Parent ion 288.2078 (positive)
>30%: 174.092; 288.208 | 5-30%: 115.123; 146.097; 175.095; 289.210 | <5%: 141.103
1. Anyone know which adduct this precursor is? [M+H]+
2. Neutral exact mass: 287.1998
3. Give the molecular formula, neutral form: C17H25N3O
4. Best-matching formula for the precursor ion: C17H26N3O+
5. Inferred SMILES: CN1CCC(CNC(=O)c2cc(C3CC3)[nH]c2C2CC2)C1
6. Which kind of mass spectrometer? Bruker timsTOF Pro 2
7. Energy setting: 20 eV
8. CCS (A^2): 174.3
